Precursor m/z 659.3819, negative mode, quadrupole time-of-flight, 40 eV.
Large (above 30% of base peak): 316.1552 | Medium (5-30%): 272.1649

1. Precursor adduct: [2M-H]-
2. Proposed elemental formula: C19H26N2O3
3. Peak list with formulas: 272.1649 C17H22NO2-
4. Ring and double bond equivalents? 8
5. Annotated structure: c1(C(=O)N2CCCC(C(=O)NC3CC(O)C3)C2)cc(C)cc(C)c1
6. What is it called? 1-(3,5-dimethylbenzoyl)-N-[(1s,3s)-3-hydroxycyclobutyl]piperidine-3-carboxamide
